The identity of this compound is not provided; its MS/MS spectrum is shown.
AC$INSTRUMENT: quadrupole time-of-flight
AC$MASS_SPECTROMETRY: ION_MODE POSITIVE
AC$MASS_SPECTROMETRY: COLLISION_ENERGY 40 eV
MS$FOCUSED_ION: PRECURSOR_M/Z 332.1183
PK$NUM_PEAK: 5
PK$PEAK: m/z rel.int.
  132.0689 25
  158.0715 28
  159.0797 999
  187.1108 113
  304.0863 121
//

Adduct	[M+H]+
Formula	C15H17N5O2S
Smiles	[nH]1c(C2CCC2)nc2cc(NS(=O)(=O)c3cnn(C)c3)ccc12
